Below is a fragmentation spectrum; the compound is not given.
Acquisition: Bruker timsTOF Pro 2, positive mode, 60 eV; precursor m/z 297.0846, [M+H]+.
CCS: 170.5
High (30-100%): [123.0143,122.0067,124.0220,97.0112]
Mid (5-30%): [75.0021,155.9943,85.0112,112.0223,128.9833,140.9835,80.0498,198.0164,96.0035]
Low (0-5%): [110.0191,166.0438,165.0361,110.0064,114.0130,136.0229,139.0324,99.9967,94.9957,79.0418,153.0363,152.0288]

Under [M+H]+, neutral M equals 297.0846 - 1.0073 = 296.0773 Da.
Q: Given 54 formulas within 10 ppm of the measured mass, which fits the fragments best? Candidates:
C12H16N4OS2 +2.6 ppm, 100%
C9H12ClF3N6 +3.1 ppm, 88%
C10H18FN2O3PS +4.5 ppm, 99%
C9H14F2N4O3S +6.3 ppm, 100%
Fragment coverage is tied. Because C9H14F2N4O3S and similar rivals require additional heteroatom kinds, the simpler C12H16N4OS2 is chosen (+2.6 ppm; RDBE 7).
What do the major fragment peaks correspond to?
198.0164 C7H8N3S2+, loss of C5H9NO
97.0112 C5H5S+, loss of C7H12N4OS
96.0035 C5H4S+, loss of C7H13N4OS
85.0112 C4H5S+, loss of C8H12N4OS
80.0498 C5H6N+, loss of C7H11N3OS2
What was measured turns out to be c1(C)ccsc1-c1nsc(NC(=O)NC(C)CC)n1, i.e. C12H16N4OS2.
